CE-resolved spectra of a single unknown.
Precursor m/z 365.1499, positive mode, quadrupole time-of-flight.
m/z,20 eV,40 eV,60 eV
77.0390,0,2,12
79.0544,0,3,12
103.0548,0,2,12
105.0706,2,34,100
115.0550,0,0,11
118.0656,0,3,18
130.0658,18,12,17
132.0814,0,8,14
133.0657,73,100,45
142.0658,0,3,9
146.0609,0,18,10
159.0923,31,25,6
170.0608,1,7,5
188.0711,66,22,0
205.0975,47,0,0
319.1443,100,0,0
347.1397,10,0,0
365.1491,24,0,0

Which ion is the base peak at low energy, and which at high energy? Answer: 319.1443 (C20H19N2O2+) and 105.0706 (C8H9+), respectively.
1. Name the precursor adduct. [M+H]+
2. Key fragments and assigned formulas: 347.1397 C21H19N2O3+, 319.1443 C20H19N2O2+, 205.0975 C11H13N2O2+, 188.0711 C11H10NO2+, 159.0923 C10H11N2+, 146.0609 C9H8NO+, 133.0657 C9H9O+, 132.0814 C9H10N+
3. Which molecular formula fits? C21H20N2O4
4. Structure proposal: O=C(O)C(Cc1c[nH]c2ccccc12)NC(=O)C1CCOc2ccccc21
